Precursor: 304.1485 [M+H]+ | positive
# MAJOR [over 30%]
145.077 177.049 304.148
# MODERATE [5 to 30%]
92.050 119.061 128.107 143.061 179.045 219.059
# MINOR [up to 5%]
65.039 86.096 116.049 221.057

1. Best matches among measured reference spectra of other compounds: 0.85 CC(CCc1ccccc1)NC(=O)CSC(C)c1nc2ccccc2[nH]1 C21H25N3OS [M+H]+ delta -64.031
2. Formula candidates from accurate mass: C16H21N3OS (+2.3 ppm), C8H17F4N7O (-6.1 ppm), C10H24Cl2FN5 (+6.4 ppm), C17H22NO2P (+7.9 ppm), C10H21ClF3N5 (-8.4 ppm); 29 CHNOPSFCl formulas within 10 ppm
3. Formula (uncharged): C16H21N3OS
4. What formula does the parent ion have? C16H22N3OS+
5. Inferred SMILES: CC(SCC(=O)NC1CCCC1)c1nc2ccccc2[nH]1
6. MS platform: Bruker timsTOF Pro 2
7. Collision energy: 20/40/60 eV combined
8. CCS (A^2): 176.3
